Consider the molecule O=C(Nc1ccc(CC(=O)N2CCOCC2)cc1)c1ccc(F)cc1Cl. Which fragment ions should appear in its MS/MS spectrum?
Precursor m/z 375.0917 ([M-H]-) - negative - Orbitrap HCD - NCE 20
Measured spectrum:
375.0919 999 C19H17ClFN2O3-
245.0934 337 C13H13N2O3-
128.9910 69 C6H3ClF-
132.0453 50 C8H6NO-
